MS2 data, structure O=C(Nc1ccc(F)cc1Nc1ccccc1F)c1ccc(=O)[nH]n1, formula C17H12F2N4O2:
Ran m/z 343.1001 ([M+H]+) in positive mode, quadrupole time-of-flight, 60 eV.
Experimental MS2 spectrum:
strong (>30%): 267.0739 95.0247 242.0657 200.0750 199.0678 249.0775 123.0193 [C5H3N2O2+] 255.0732 203.0547
medium (5-30%): 250.0788 247.0677 [C13H9F2N2O+] 184.0563 241.0599 248.0739 226.0783 254.0661
